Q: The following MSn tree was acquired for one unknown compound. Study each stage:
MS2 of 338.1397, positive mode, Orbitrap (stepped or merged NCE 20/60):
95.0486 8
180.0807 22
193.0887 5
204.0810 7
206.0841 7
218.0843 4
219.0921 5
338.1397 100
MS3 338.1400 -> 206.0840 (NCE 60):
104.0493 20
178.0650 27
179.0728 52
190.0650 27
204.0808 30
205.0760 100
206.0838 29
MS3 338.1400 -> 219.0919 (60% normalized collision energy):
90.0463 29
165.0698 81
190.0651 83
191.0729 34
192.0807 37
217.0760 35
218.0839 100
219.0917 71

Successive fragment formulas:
C21H16N5+ -(C6H5N3)-> C15H11N2+
Adduct: [M+H]+
Formula: C21H15N5
Smiles: c1ccc(-c2nn(-c3ccccc3)cc2-n2nnc3ccccc32)cc1
